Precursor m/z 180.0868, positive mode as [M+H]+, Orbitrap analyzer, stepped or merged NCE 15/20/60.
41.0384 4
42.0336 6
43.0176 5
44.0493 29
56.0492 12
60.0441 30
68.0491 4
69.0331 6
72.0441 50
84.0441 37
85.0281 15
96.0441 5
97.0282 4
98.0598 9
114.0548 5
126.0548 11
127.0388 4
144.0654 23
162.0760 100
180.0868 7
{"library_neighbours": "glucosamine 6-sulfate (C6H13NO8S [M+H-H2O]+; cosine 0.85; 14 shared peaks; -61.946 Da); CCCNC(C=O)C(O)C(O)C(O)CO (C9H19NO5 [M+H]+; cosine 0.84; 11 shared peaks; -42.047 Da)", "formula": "C6H13NO5", "fragments": "162.0760 C6H12NO4+, 84.0441 C4H6NO+, 72.0441 C3H6NO+", "rdbe": "1", "smiles": "NC(C=O)C(O)C(O)C(O)CO", "name": "(2R,3R,4S,5R)-2-amino-3,4,5,6-tetrahydroxyhexanal", "reported_from": "Escherichia coli"}
